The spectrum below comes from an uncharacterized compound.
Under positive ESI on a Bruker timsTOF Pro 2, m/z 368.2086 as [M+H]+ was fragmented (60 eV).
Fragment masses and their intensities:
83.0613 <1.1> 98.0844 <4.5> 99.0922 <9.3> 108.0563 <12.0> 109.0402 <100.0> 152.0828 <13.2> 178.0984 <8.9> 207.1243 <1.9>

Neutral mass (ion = [M+H]+): 368.2086 - 1.0073 = 367.2013 Da.
Mass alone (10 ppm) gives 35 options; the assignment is C20H25N5O2, error +1.4 ppm, RDBE 11.
Interpreting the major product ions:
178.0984 C9H12N3O+, loss of C11H14N2O
152.0828 C7H10N3O+, loss of C13H16N2O
109.0402 C5H5N2O+, loss of C15H21N3O
108.0563 C5H6N3+, loss of C15H20N2O2
99.0922 C5H11N2+, loss of C15H15N3O2
Substructure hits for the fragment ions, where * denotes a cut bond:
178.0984 *CCN(CC*)C(=O)c1cc(C)n[nH]1
109.0402 *C(=O)c1cc(C)n[nH]1
99.0922 *CN1CCN(*)CC1
Formula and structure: C20H25N5O2; Cc1cc(C(=O)N2CCN(CC(=O)N3CCCc4ccccc43)CC2)[nH]n1
